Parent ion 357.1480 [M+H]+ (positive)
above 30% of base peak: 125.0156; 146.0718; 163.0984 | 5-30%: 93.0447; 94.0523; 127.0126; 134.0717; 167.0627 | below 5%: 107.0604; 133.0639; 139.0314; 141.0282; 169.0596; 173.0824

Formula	C19H21ClN4O
Diagnostic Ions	125.0156 = chlorobenzyl
Smiles	C(CNC(=O)C(c1ccc(Cl)cc1)C(C)C)c1nnc2ccccn12
Instrument	Bruker timsTOF Pro 2
Collision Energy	40 eV
Ccs	176.2
